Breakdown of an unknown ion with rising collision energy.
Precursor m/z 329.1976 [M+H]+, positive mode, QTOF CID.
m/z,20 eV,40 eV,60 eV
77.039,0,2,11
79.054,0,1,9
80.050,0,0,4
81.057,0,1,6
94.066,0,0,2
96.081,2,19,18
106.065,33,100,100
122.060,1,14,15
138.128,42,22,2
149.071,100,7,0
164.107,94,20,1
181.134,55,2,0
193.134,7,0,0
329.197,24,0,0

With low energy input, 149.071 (C8H9N2O+) is the prominent product ion; with high energy input, 106.065 (C7H8N+) is.
Fragments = 181.134 C10H17N2O+; 164.107 C10H14NO+; 149.071 C8H9N2O+; 138.128 C9H16N+; 122.060 C7H8NO+; 106.065 C7H8N+; 96.081 C6H10N+; 77.039 C6H5+
Formula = C18H24N4O2
Smiles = Cc1cc(C(=O)NCc2ccc(NC(N)=O)cc2)c(C)n1C(C)C
Name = N-{[4-(carbamoylamino)phenyl]methyl}-2,5-dimethyl-1-(propan-2-yl)-1H-pyrrole-3-carboxamide
